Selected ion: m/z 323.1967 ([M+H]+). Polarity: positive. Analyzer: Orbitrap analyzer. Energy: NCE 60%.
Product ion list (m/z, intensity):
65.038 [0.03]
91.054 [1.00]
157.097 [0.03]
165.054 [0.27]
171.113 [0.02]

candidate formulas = C17H26N2O4 (+0.5 ppm), C15H28F2N2OS (+1.2 ppm), C14H27FN2O5 (-3.0 ppm); 12 CHNOPSFCl formulas within 5 ppm
formula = C17H26N2O4
rdbe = 6
groups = alcohol; tertiary amine; carbamate; benzene ring; piperazine
smiles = CCOC(=O)N1CCN(CC(O)COCc2ccccc2)CC1
